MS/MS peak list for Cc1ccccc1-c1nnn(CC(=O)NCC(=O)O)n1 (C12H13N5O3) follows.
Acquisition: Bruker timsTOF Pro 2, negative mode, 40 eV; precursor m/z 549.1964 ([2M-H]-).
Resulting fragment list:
LARGE:
274.095 [C12H12N5O3-],159.068 [C8H7N4-]
MEDIUM:
132.082,149.072,202.098,85.040,134.061,131.061
Collision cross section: 228.6
